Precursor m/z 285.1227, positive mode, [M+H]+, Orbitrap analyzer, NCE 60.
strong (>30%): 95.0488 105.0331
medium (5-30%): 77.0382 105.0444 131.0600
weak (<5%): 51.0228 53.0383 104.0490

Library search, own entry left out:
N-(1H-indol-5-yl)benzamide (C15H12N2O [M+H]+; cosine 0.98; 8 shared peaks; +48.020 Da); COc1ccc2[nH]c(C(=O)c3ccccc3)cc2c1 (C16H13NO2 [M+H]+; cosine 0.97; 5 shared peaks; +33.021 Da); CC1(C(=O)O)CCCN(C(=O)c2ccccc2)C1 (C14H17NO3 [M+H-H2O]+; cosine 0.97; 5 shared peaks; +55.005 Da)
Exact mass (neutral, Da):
284.1161
Which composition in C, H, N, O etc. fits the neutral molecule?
C16H16N2O3
Fragmentation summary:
105.0444 C6H5N2+, 105.0331 C7H5O+, 77.0382 C6H5+
Q: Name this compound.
N-[2-(2-methoxyacetamido)phenyl]benzamide
Q: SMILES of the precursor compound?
COCC(=O)Nc1ccccc1NC(=O)c1ccccc1
